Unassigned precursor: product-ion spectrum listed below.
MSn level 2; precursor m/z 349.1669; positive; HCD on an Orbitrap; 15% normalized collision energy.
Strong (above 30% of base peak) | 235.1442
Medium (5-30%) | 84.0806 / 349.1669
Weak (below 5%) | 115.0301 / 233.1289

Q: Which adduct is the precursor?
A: [M+H]+
Q: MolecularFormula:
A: C17H21FN4O3
Q: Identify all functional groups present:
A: amide, piperidine, pyrimidine, aryl fluoride
Q: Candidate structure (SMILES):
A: C(Cc1c(C)noc1C)C(=O)N1CCC(Oc2ncc(F)cn2)CC1
